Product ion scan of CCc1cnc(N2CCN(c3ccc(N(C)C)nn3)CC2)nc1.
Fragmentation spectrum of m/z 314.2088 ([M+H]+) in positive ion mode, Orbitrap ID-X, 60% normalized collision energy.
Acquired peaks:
large (>30%) at m/z 150.1024 [C8H12N3+] 122.0710 [C6H8N3+] 165.1134 [C8H13N4+].
medium (5-30%) at m/z 44.0494 [C2H6N+] 176.1183 [C10H14N3+] 135.0789 [C7H9N3+] 191.1292 [C10H15N4+] 124.0867 [C6H10N3+] 149.0820 [C7H9N4+] 123.0914 148.0868 [C8H10N3+] 95.0601 [C5H7N2+] 125.0706.
small (<5%) at m/z 120.0553 [C6H6N3+] 108.0805 81.0332.
